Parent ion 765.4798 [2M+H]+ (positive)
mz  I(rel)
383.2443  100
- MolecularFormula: C22H30N4O2
- Which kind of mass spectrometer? Bruker timsTOF Pro 2
- Which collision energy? 20 eV
- Collision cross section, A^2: 279.1
